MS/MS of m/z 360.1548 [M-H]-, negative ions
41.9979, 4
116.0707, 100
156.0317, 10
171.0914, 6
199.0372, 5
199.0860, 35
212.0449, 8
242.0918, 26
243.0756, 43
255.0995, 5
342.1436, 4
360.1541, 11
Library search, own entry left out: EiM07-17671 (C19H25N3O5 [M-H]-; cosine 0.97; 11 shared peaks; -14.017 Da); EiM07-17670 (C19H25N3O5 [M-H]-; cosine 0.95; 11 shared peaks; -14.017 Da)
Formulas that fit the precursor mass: C14H24F5N3S (+2.7 ppm), C14H19N9O3 (+2.7 ppm), C10H24FN5O8 (+3.3 ppm), C14H27N5O2S2 (+4.0 ppm), C18H23N3O5 (-4.7 ppm); 31 CHNOPSFCl formulas within 5 ppm
Neutral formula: C18H23N3O5
Formula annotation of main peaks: 243.0756 C13H11N2O3-; 242.0918 C13H12N3O2-; 199.0860 C12H11N2O-; 171.0914 C11H11N2-; 116.0707 C5H10NO2-
Can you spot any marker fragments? 41.9979 = cyanate
SMILES: C(=O)(NC(C(=O)O)C(C)C)C(C(C)C)n1c(=O)[nH]c2ccccc2c1=O
Instrument: Orbitrap ID-X
Collision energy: merged NCE 20/30/60
